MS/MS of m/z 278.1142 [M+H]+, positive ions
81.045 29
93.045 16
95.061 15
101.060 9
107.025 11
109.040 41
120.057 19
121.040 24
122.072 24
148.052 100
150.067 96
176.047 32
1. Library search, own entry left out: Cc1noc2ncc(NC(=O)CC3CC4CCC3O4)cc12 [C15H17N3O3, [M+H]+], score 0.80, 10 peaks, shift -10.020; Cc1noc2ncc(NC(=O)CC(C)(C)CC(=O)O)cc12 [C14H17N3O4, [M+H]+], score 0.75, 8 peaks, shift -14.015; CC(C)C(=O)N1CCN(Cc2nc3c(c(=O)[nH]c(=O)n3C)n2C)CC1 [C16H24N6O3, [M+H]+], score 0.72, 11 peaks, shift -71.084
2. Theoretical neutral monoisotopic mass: 277.1063
3. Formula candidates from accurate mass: C13H15N3O4 (+2.4 ppm), C14H11N7 (-2.4 ppm), C13H15F4NO (-7.4 ppm), C13H18ClF2NO (+8.8 ppm), C12H18F2NO2P (+9.4 ppm); 22 CHNOPSFCl formulas within 10 ppm
4. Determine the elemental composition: C13H15N3O4
5. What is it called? 3-methyl-4-({3-methyl-[1,2]oxazolo[5,4-b]pyridin-5-yl}carbamoyl)butanoic acid
6. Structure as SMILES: Cc1noc2ncc(NC(=O)CC(C)CC(=O)O)cc12
7. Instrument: Bruker timsTOF Pro 2
8. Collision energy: 40 eV
9. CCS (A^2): 164.8
